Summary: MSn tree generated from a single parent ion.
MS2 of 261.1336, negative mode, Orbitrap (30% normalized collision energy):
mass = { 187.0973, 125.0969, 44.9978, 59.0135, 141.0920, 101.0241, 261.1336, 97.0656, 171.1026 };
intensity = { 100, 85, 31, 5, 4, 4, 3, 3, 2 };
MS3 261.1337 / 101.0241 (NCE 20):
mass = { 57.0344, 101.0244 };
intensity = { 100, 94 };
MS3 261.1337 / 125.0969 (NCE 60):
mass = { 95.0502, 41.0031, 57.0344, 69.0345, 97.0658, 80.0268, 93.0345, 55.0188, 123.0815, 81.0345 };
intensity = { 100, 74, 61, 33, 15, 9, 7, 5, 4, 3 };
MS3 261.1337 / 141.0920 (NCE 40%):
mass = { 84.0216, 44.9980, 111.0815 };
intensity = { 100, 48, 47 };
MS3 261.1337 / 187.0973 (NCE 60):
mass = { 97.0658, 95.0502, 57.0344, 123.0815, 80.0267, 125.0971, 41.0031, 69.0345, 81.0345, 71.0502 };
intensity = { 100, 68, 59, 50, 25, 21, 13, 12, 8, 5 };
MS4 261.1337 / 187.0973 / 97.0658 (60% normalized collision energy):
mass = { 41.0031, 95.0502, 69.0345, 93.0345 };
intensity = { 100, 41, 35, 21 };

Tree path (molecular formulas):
C12H21O6-, minus C8H16O3 gives C4H5O3-
C12H21O6-, minus C4H8O5 gives C8H13O-
C12H21O6-, minus C4H8O4 gives C8H13O2-
C12H21O6-, minus C3H6O2 gives C9H15O4-, minus C3H6O3 gives C6H9O-
Question: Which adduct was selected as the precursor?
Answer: [M+HCOO]-
Question: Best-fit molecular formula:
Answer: C11H20O4
Question: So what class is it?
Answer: Fatty alcohols
Question: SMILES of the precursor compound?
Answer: CCCCCC(O)C1CC(CO)OC1=O
